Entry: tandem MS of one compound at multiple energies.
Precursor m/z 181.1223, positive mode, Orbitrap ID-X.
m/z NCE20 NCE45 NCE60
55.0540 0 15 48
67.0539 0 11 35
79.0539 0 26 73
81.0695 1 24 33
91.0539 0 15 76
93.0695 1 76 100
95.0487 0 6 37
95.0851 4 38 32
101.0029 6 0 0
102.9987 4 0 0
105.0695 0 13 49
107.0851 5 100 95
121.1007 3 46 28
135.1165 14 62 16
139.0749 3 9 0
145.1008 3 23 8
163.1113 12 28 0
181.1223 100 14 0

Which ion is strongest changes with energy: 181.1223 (C11H17O2+) at the low end, 93.0695 (C7H9+) at the high end.
- Precursor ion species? [M+H]+
- For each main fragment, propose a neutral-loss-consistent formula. 163.1113 C11H15O+; 145.1008 C11H13+; 135.1165 C10H15+; 121.1007 C9H13+; 107.0851 C8H11+; 105.0695 C8H9+; 95.0851 C7H11+; 95.0487 C6H7O+
- Molecular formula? C11H16O2
- Which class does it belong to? Benzofurans
- SMILES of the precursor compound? CC1(C)CCCC2(C)OC(=O)C=C12
- Putative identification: Dihydroactinidiolide
